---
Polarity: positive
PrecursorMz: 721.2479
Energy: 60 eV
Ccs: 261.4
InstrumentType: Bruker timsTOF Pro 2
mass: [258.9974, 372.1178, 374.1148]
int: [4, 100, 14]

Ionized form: [2M+Na]+. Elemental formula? C17H23N3OS2. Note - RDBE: 8. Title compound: N-cyclohexyl-2-({5,6-dimethylthieno[2,3-d]pyrimidin-4-yl}sulfanyl)-N-methylacetamide. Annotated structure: Cc1sc2ncnc(SCC(=O)N(C)C3CCCCC3)c2c1C.
